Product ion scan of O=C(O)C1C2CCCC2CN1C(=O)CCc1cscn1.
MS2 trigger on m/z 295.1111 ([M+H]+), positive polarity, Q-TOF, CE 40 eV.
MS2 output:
85.011; 8
98.006; 14 C4H4NS+
110.097; 7 C7H12N+
112.022; 98 C5H6NS+
140.017; 100 C6H6NOS+
